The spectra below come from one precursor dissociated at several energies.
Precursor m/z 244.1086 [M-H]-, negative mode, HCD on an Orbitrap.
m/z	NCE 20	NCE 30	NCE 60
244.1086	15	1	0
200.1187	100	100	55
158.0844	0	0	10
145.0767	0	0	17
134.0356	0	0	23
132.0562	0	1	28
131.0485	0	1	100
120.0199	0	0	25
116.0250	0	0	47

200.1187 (C12H14N3-) is most intense at low collision energy but is overtaken by 131.0485 (C7H5N3-) at high collision energy.
{"fragments": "200.1187 C12H14N3-, 134.0356 C6H4N3O-, 132.0562 C7H6N3-, 131.0485 C7H5N3-, 116.0250 C6H2N3-", "formula": "C13H15N3O2", "smiles": "Cc1cc(C(=O)O)c2cnn(C3CCCC3)c2n1", "name": "1-cyclopentyl-6-methyl-1H-pyrazolo[3,4-b]pyridine-4-carboxylic acid"}
